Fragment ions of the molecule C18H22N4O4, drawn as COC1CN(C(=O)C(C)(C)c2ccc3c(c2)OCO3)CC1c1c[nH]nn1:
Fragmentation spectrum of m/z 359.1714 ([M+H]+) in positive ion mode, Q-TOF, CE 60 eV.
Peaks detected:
- strong [> 30 %]: 105.071 133.066 163.075
- medium [5–30 %]: 77.039 79.055 103.055 115.055 122.038 135.045
- weak [≤ 5 %]: 148.056
